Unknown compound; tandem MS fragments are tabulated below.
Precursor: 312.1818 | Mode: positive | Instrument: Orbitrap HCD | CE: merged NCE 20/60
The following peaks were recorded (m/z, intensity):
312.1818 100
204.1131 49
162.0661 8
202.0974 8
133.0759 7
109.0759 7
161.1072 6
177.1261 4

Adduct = [M+H]+
Formula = C17H21N5O
Groups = amide, aniline nitrogen, pyridine, pyrrolidine, pyrimidine
Smiles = CCc1cc(C(=O)NCc2ccnc(N3CCCC3)c2)ncn1
